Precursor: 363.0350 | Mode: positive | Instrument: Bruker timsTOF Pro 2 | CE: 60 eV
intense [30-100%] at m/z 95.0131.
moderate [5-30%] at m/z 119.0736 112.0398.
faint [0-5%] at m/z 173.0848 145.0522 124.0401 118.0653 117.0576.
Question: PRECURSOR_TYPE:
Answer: [M+H]+
Question: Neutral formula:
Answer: C16H15BrN2O3
Question: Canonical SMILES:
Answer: c1(Br)ccc2c(c1)CCN2C(=O)CCNC(=O)c1ccco1
